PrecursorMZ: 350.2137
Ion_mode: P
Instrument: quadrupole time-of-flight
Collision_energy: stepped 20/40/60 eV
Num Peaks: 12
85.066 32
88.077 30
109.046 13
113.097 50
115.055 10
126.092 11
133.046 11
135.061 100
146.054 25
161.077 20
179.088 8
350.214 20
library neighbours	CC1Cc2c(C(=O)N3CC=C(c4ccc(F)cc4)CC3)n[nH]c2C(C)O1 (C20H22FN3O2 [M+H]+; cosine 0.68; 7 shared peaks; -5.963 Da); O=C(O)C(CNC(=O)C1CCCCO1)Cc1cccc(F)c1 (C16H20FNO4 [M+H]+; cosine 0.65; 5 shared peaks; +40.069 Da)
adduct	[M+H]+
formula	C20H28FNO3
precursor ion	C20H29FNO3+
smiles	C(=O)(N(C)C1CCOC(c2ccc(F)cc2)C1)C1(OCC)CCCC1
